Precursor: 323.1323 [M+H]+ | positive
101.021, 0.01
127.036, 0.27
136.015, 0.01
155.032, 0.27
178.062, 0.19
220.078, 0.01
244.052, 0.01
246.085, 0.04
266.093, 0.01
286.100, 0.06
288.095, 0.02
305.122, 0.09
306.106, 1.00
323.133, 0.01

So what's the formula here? C15H16F2N4O2. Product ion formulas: 306.106 C15H14F2N3O2+; 155.032 C8H5F2O+; 127.036 C7H5F2+. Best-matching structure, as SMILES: CC(C)c1n[nH]c(C(N)=O)c1NC(=O)c1cccc(C(F)F)c1. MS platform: Bruker timsTOF Pro 2. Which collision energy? stepped 20/40/60 eV. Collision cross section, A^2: 173.0.
